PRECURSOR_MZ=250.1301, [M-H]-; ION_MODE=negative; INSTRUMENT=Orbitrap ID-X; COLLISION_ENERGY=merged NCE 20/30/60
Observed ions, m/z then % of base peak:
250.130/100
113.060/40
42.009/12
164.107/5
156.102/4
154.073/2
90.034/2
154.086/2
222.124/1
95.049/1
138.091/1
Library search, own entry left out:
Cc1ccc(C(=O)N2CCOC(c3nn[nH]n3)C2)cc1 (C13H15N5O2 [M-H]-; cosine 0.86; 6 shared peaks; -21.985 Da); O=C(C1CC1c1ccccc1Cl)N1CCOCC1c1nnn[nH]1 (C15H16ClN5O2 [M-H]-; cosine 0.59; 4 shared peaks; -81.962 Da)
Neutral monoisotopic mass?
251.1382
Molecular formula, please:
C11H17N5O2
Give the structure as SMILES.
CC1(C)CC1C(=O)N1CCOC(c2nn[nH]n2)C1
